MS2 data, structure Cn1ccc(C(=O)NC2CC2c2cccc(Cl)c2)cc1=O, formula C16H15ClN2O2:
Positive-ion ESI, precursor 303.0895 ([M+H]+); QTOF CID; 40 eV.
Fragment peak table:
Large (>30%) at m/z 109.0528.
Medium (5-30%) at m/z 80.0497	108.0450	115.0550	116.0620	132.0814	136.0400	153.0669.
